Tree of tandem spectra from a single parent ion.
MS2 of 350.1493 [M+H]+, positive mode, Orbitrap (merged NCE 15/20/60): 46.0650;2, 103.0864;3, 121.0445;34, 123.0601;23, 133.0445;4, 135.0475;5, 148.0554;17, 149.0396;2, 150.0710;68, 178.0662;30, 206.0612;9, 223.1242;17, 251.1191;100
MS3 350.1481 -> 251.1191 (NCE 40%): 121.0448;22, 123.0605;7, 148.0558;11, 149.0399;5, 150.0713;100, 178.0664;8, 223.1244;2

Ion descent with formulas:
C15H20F4N3O2+ -(C2H4F3N)-> C13H16FN2O2+
FORMULA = C15H19F4N3O2
SMILES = CCNC(=O)CNC(=O)C(NCC(F)(F)F)c1ccc(F)cc1C
